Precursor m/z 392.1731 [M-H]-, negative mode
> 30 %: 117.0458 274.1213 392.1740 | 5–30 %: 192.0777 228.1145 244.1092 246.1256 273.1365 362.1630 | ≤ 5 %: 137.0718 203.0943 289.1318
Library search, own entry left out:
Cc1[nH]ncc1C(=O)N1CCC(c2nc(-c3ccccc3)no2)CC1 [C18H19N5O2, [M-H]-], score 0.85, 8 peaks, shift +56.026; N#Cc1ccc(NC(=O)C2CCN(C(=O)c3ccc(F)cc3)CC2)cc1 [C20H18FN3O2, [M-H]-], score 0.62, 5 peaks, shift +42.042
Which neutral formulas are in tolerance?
C21H23N5O3 (+0.7 ppm), C12H30Cl2FN7O2 (-4.7 ppm), C13H28ClN9OS (-5.7 ppm), C12H30F2N5O3PS (+7.3 ppm), C19H30F3NS2 (+8.1 ppm); 81 CHNOPSFCl formulas within 10 ppm
Candidate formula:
C21H23N5O3
Predicted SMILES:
O=C(c1c[nH]nc1C1CCOC1)N1CCC(c2nc(-c3ccccc3)no2)CC1
Instrument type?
Bruker timsTOF Pro 2
Which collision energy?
40 eV
Collision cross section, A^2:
207.9
